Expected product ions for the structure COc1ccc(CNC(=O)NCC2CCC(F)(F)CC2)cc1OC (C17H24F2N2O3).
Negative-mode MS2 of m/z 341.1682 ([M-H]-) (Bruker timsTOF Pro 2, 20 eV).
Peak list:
149.0483 [2] "C8H7NO2-" / 164.0660 [3] / 164.0713 [10] "C9H10NO2-" / 192.0675 [4] "C10H10NO3-" / 192.0762 [4] / 209.0947 [5] "C10H13N2O3-" / 301.1565 [3] "C17H21N2O3-" / 321.1631 [100] "C17H22FN2O3-" / 341.1637 [11]
